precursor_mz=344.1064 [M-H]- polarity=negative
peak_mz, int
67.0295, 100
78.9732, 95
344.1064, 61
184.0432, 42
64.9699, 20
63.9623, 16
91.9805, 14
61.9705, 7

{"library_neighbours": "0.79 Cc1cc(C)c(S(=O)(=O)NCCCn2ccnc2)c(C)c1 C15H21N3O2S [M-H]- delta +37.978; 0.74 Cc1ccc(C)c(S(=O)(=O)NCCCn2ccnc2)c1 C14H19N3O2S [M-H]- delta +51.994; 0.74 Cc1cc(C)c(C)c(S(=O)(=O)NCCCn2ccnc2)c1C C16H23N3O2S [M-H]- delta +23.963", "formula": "C17H19N3O3S", "fragments": "184.0432 C8H10NO2S-; 78.9732 HNO2S-; 67.0295 C3H3N2-", "smiles": "Cc1cccc(CS(=O)(=O)NCC(c2ccco2)n2cccn2)c1", "instrument": "Orbitrap ID-X, MSn scans merged into one pseudo-MS2", "collision_energy": "stepped or merged NCE 20/30/40/60"}
